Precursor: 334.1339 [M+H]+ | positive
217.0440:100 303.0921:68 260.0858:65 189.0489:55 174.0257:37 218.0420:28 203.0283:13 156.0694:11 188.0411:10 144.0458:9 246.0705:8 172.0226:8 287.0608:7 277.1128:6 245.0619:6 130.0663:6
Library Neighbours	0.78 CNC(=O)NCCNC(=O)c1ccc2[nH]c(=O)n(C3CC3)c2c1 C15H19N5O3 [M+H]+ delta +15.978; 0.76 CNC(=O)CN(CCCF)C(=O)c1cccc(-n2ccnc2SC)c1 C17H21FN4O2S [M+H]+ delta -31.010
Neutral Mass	333.1259
Formula	C15H19N5O2S
Smiles	CNC(=O)NCCNC(=O)c1cccc(-n2ccnc2SC)c1
Instrument	Bruker timsTOF Pro 2
Collision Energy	40 eV
Ccs	184.5
